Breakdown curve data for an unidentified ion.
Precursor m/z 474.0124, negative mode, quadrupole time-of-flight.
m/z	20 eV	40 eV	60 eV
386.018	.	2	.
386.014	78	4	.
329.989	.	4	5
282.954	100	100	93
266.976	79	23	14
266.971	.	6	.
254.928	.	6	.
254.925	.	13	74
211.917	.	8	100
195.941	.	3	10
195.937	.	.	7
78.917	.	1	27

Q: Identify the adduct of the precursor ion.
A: [M-H]-
Q: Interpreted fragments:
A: 282.954 C10H8BrN2OS-; 254.925 C8H4BrN2OS-; 78.917 Br-
Q: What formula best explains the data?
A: C20H18BrN3O4S
Q: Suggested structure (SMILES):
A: c1(=O)c2cc(Br)ccc2nc(SC(C)C(=O)Nc2ccc3c(c2)OCO3)n1CC
Q: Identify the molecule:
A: N-(1,3-dioxaindan-5-yl)-2-[(6-bromo-3-ethyl-4-oxo-3,4-dihydroquinazolin-2-yl)sulfanyl]propanamide
